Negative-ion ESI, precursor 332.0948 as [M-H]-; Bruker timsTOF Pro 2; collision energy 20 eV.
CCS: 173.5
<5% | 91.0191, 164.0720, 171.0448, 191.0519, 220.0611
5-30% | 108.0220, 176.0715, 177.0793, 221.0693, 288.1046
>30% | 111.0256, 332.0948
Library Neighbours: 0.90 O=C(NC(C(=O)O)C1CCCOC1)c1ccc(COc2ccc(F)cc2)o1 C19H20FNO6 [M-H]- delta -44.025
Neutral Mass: 333.1013
Formula: C17H16FNO5
Precursor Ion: C17H15FNO5-
Fragments: 288.1046 C16H15FNO3-; 221.0693 C11H11NO4-; 177.0793 C10H11NO2-; 176.0715 C10H10NO2-; 111.0256 C6H4FO-
Smiles: O=C(O)C1CCCN1C(=O)c1ccc(COc2ccc(F)cc2)o1
Name: (2R)-1-{5-[(4-fluorophenoxy)methyl]furan-2-carbonyl}pyrrolidine-2-carboxylic acid
